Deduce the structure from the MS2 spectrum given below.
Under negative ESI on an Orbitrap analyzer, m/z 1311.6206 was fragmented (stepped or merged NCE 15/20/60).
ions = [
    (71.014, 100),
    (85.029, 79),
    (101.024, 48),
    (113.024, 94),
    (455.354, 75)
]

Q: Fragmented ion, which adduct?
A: [M+HCOO]-
Q: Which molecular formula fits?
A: C60H98O28
Q: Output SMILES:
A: CC1(C)CCC2(C(=O)OC3OC(CO)C(O)C(O)C3O)CCC3(C)C(=CCC4C5(C)CCC(OC6OC(CO)C(O)C(OC7OC(CO)C(O)C(OC8OC(CO)C(O)C(O)C8O)C7O)C6OC6OC(CO)C(O)C(O)C6O)C(C)(C)C5CCC43C)C2C1
Q: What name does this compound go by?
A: Congmunoside X
